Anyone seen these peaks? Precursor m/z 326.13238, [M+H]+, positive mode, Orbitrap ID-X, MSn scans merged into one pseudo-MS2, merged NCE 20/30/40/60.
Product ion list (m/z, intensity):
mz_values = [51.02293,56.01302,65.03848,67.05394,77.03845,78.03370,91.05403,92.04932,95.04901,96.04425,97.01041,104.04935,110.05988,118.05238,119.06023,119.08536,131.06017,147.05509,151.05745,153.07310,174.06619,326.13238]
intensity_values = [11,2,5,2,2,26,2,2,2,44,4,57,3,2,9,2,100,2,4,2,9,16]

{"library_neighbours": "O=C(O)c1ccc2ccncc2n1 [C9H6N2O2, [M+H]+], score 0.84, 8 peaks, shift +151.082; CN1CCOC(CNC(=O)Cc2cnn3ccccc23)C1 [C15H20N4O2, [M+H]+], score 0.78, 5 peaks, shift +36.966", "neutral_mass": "325.1249", "formula": "C18H19N3OS", "smiles": "O=C(NCc1cnn2ccccc12)C1(c2cccs2)CCCC1"}
